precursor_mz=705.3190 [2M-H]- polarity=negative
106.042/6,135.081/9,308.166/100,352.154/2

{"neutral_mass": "353.1627", "formula": "C21H23NO4", "groups": "carboxylic acid; amide; benzene ring; pyrrolidine", "smiles": "c1(OCC)ccc(CC(=O)N2CCC(C(=O)O)(c3ccccc3)C2)cc1", "name": "1-[2-(4-ethoxyphenyl)acetyl]-3-phenylpyrrolidine-3-carboxylic acid", "instrument": "Bruker timsTOF Pro 2", "collision_energy": "40 eV", "ccs": "257.4"}
